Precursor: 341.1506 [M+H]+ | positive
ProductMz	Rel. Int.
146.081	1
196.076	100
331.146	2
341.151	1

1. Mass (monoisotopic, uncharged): 340.1423
2. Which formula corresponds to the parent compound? C19H20N2O4
3. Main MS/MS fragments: 196.076 C13H10NO+
4. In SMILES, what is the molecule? O=C(O)CC1CN(C(=O)c2ccccc2Nc2ccccc2)CCO1
5. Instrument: Bruker timsTOF Pro 2
6. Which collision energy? 20 eV
7. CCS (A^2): 174.3
